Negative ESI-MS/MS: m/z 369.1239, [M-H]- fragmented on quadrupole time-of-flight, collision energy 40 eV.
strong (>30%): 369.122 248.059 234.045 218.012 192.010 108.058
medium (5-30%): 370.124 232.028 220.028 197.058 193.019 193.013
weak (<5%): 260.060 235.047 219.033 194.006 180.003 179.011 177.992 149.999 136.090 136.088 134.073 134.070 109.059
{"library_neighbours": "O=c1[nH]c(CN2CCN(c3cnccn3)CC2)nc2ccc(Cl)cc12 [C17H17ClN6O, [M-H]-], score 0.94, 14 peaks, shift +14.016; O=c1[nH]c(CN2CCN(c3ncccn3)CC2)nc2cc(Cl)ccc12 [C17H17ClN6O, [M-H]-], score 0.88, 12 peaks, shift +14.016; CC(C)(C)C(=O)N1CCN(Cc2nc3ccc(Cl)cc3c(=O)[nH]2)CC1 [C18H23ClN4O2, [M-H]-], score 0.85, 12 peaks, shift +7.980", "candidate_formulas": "C16H28Cl2O5 (-0.5 ppm), C18H19ClN6O (+0.8 ppm), C20H25ClF2S (-5.9 ppm); 109 CHNOPSFCl formulas within 10 ppm", "formula": "C18H19ClN6O", "rdbe": "12", "smiles": "Cc1nccc(N2CCN(Cc3nc4ccc(Cl)cc4c(=O)[nH]3)CC2)n1"}
